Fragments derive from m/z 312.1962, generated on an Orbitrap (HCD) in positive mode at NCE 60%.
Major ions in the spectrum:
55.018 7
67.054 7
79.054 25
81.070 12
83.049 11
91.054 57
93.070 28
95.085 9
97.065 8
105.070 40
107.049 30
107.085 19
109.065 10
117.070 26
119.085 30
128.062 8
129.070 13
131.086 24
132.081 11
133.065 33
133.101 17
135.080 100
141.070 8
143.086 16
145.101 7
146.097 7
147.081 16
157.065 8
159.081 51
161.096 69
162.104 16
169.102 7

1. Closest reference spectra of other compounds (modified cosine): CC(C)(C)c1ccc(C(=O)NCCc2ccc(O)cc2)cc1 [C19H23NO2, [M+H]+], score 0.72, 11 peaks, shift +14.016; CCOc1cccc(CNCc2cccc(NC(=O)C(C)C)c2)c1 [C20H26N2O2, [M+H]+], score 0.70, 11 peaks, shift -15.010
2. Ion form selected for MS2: [M+H]+
3. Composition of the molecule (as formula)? C20H25NO2
4. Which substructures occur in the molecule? ketone; alcohol; nitrile; steroid-type tetracycle
5. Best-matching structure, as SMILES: CC12CCC3=C4CCC(=O)C=C4CCC3C1CCC2(O)CC#N
6. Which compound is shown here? Dienogest
